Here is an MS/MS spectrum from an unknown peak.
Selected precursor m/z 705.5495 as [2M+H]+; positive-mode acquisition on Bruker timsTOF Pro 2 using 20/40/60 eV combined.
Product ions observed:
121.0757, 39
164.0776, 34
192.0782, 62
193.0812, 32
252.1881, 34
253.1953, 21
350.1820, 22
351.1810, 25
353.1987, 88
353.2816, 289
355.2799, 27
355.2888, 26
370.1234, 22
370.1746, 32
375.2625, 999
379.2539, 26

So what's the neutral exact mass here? 352.2726. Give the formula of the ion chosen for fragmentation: C40H73N4O6+. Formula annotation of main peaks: 353.2816 C20H37N2O3+; 121.0757 C7H9N2+. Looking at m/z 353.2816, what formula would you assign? C20H37N2O3+. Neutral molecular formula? C20H36N2O3. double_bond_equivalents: 4. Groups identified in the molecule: amide; piperidine. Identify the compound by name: N-{4-[3-(ethoxymethyl)piperidine-1-carbonyl]cyclohexyl}-2,2-dimethylpropanamide. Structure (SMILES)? C1CCN(C(=O)C2CCC(NC(=O)C(C)(C)C)CC2)CC1COCC.
